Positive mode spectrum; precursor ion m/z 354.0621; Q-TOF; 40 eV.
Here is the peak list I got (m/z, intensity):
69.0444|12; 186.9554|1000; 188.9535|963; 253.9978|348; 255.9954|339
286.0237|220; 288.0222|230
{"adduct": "[M+H]+", "formula": "C15H17BrFN3O", "smiles": "COC1CC(c2ncc[nH]2)N(Cc2c(F)cccc2Br)C1"}
